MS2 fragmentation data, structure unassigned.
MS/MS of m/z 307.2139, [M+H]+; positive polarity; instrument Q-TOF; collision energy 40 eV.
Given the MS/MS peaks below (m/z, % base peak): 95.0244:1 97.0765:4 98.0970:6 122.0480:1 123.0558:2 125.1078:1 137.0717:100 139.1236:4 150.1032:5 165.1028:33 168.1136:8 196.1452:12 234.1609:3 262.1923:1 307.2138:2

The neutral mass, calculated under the [M+H]+ assumption, is 307.2139 - 1.0073 = 306.2066 Da.
Formula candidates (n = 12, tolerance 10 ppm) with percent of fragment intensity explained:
C9H26N10S +1.2 ppm, 20%
C16H26N4O2 +3.4 ppm, 100%
C11H27ClN8 +6.2 ppm, 85%
C9H23FN10O +8.5 ppm, 23%
m/z 262.1923 -> C15H24N3O+ (from C16H26N4O2); no match within C11H27ClN8.
Top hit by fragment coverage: C16H26N4O2 [+3.4 ppm, RDBE 6]
The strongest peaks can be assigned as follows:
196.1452 C10H18N3O+, loss of C6H9NO
168.1136 C8H14N3O+, loss of C8H13NO
165.1028 C9H13N2O+, loss of C7H14N2O
150.1032 C8H12N3+, loss of C8H15NO2
139.1236 C8H15N2+, loss of C8H12N2O2
137.0717 C7H9N2O+, loss of C9H18N2O
98.0970 C6H12N+, loss of C10H15N3O2
Give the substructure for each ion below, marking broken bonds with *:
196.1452 *N(C)C(=O)c1cc(C(C)C)nn1CC
168.1136 *N(C)C(=O)c1cc(C(C)C)nn1*
165.1028 *C(=O)c1cc(C(C)C)nn1CC
139.1236 *c1cc(C(C)C)nn1CC
Verdict: O=C(c1cc(C(C)C)nn1CC)N(C)C1(C(N)=O)CCCC1 (formula C16H26N4O2).
